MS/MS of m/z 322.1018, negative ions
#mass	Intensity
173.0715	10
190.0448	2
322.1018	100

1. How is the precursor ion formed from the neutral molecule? [M-H]-
2. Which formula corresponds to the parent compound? C18H17N3OS
3. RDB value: 12
4. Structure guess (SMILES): Cc1ccccc1-c1nnc(NC(=O)CCc2ccccc2)s1
5. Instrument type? Orbitrap ID-X
6. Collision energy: 20% (normalized)
